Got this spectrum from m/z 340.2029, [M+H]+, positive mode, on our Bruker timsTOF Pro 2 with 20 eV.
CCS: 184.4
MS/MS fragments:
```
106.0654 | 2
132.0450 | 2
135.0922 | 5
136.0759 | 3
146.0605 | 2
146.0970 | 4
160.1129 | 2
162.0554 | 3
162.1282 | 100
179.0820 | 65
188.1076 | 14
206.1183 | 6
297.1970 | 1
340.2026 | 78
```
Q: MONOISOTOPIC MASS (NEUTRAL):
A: 339.1947
Q: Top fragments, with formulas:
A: 188.1076 C12H14NO+, 179.0820 C9H11N2O2+, 162.1282 C11H16N+
Q: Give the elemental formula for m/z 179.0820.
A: C9H11N2O2+
Q: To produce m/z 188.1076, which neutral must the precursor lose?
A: C8H12N2O
Q: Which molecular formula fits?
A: C20H25N3O2
Q: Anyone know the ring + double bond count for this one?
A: 10
Q: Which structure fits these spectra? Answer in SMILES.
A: CCc1c(C(=O)N2CC(C(C)C)c3ccccc32)[nH]c(C)c1C(N)=O
